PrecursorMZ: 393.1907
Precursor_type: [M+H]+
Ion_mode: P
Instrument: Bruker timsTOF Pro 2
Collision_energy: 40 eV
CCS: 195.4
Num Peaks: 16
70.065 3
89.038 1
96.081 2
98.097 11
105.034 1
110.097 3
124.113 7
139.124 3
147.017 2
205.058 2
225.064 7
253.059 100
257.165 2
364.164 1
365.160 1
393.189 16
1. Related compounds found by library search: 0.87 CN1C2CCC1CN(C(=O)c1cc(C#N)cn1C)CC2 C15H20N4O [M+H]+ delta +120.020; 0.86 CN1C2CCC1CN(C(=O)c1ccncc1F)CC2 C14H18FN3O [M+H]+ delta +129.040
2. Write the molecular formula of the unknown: C20H23F3N4O
3. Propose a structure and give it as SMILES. CN1C2CCC1CN(C(=O)c1ccc(Cn3ccc(C(F)(F)F)n3)cc1)CC2
4. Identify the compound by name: 9-methyl-3-(4-{[3-(trifluoromethyl)-1H-pyrazol-1-yl]methyl}benzoyl)-3,9-diazabicyclo[4.2.1]nonane
